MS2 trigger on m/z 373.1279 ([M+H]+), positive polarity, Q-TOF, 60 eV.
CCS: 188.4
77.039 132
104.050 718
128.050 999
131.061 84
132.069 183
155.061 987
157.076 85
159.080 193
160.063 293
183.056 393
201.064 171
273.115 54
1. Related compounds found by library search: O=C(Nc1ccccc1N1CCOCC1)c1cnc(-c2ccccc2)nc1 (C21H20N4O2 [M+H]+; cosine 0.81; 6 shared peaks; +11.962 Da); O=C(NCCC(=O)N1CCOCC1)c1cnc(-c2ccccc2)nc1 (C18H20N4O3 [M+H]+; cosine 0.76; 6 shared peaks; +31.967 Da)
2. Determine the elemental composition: C19H15F3N4O
3. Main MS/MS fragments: 201.064 C9H8F3N2+, 183.056 C11H7N2O+, 157.076 C10H9N2+, 131.061 C8H7N2+
4. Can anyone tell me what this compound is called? 2-phenyl-N-{2-[(2,2,2-trifluoroethyl)amino]phenyl}pyrimidine-5-carboxamide
5. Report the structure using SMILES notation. c1cccc(NC(=O)c2cnc(-c3ccccc3)nc2)c1NCC(F)(F)F
